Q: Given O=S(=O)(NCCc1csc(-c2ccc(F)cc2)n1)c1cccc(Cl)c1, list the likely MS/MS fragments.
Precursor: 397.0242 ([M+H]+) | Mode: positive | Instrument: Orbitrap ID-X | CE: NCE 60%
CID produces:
+++, 30-100%: 85.010, 206.043, 193.035, 194.043
++, 5-30%: 139.005, 44.979, 129.010, 174.961, 122.040, 192.028, 70.995, 219.039
